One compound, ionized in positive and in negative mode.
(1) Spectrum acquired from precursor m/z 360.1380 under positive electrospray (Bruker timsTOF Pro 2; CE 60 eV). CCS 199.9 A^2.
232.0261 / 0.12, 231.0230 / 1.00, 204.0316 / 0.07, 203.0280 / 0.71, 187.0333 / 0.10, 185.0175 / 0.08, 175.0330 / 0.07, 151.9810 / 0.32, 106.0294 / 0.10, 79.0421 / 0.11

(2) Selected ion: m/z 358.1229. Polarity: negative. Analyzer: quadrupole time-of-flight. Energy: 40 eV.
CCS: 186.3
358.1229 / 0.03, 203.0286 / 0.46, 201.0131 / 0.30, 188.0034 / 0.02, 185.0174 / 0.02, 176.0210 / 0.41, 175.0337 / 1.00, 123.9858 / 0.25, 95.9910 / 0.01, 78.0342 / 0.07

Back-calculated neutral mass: 359.1307 from 360.1380 as [M+H]+, 359.1302 from 358.1229 as [M-H]-.
{"formula": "C18H21N3O3S", "fragments": "from the [M-H]- precursor, 203.0286 C10H7N2OS-, 201.0131 C10H5N2OS-, 175.0337 C9H7N2S-, 123.9858 C5H2NOS-, 78.0342 C5H4N-", "name": "N-{2-[(2,2-dimethyloxan-4-yl)carbamoyl]thiophen-3-yl}pyridine-4-carboxamide", "smiles": "CC1(C)CC(NC(=O)c2sccc2NC(=O)c2ccncc2)CCO1"}
